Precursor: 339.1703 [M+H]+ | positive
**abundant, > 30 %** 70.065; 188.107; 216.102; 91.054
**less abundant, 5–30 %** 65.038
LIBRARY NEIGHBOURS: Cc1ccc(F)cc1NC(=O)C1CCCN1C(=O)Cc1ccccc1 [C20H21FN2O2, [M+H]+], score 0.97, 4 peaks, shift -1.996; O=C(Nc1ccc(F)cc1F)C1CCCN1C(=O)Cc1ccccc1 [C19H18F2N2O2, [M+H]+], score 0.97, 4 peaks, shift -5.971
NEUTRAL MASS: 338.1630
CANDIDATE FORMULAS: C20H22N2O3 (-0.1 ppm), C12H24ClFN6O2 (-0.9 ppm), C13H22N8OS (-2.1 ppm); 22 CHNOPSFCl formulas within 5 ppm
FORMULA: C20H22N2O3
SMILES: Cc1ccc(NC(=O)C2CCCN2C(=O)Cc2ccccc2)c(O)c1
INSTRUMENT: Orbitrap ID-X, MSn scans merged into one pseudo-MS2
COLLISION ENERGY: stepped or merged NCE 15/20/40/60
